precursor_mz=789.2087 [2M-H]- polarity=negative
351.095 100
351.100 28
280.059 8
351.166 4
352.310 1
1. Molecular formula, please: C18H16F3N3O4
2. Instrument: Bruker timsTOF Pro 2
3. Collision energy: 40 eV
4. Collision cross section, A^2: 258.7
